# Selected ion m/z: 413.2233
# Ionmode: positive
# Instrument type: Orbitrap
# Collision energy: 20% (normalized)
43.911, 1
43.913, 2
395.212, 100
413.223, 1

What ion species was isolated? [M+H]+
Mass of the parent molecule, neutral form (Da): 412.2151
Best-matching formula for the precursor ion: C27H29N2O2+
Assign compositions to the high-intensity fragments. 395.212 C27H27N2O+
The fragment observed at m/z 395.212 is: C27H27N2O+
Molecular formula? C27H28N2O2
Degrees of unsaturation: 15
Name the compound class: Phenylbenzimidazoles
Groups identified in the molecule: alcohol; benzene ring; imidazole
Which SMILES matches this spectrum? CC(C)Oc1ccc(-n2cnc3cc(C=Cc4ccc(C(C)(C)O)cc4)ccc32)cc1
Assigned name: (E)-LHF-535
